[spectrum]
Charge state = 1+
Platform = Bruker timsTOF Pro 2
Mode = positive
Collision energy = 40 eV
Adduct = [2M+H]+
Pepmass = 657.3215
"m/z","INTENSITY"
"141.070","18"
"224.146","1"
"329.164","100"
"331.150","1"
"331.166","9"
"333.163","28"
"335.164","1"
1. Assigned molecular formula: C14H24N4O3S
2. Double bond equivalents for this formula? 5
3. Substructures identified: amide; sulfone
4. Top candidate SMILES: CCc1nnc2n1CCN(C(=O)CS(=O)(=O)CCC(C)C)C2
